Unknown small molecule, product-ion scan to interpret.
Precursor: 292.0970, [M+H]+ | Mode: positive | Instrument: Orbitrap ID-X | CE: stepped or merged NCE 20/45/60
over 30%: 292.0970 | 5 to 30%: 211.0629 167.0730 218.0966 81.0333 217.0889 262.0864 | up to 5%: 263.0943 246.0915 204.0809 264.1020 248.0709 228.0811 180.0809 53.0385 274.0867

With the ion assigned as [M+H]+, the free molecule has mass 292.0970 - 1.0073 = 291.0897.
Tolerance 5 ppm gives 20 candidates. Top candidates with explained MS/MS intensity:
C9H15FN5O3P +0.2 ppm, 100%
C18H13NO3 +0.6 ppm, 100%
C8H11F2N7O3 +2.0 ppm, 91%
Coverage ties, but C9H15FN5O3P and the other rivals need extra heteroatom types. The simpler C18H13NO3 is right (+0.6 ppm; RDBE 13).
Assigned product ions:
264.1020 C17H14NO2+, loss of carbon monoxide (CO)
263.0943 C17H13NO2+, loss of CHO
262.0864 C17H12NO2+, loss of formaldehyde (CH2O)
246.0915 C17H12NO+, loss of formic acid (or H2O + CO) (CH2O2)
218.0966 C16H12N+, loss of C2H2O3
217.0889 C16H11N+, loss of C2H3O3
211.0629 C13H9NO2+, loss of C5H5O
204.0809 C15H10N+, loss of C3H4O3
167.0730 C12H9N+, loss of C6H5O3
All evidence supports C18H13NO3 with the connectivity c1(C(=O)O)c2c(nc3ccccc13)C(=Cc1ccco1)CC2.
